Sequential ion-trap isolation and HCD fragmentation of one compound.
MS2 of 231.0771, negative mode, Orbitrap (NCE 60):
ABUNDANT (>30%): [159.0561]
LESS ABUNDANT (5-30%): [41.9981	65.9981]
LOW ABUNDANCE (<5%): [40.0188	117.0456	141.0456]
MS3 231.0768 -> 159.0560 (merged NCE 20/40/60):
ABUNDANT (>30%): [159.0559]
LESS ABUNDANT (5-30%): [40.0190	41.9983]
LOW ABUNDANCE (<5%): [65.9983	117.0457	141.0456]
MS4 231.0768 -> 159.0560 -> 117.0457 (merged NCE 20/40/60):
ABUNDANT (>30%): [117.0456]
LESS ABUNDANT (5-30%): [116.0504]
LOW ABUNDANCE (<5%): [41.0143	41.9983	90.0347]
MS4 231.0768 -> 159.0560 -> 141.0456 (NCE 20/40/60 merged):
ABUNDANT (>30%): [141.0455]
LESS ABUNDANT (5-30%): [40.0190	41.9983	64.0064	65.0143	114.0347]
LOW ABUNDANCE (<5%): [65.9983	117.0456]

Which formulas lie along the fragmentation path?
C12H11N2O3- -(C3H4O2)-> C9H7N2O- -(C2H2O)-> C7H5N2-
C12H11N2O3- -(C3H4O2)-> C9H7N2O- -(H2O)-> C9H5N2-
What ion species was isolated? [M-H]-. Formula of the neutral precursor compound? C12H12N2O3. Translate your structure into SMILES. Cc1nc2ccccc2c(=O)n1CCC(=O)O. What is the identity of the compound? 3-(2-METHYL-4-OXO-4H-QUINAZOLIN-3-YL)-PROPIONIC ACID.
